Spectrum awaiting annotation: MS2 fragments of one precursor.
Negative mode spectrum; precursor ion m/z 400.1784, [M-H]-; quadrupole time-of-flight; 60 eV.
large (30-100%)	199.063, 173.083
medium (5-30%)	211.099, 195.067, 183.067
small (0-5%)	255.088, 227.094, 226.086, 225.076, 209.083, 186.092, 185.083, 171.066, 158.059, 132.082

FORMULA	C23H23N5O2
SMILES	Cc1c(-c2ccncc2)n[nH]c1NC(=O)C1CC(=O)N(c2ccc3c(c2)CCC3)C1
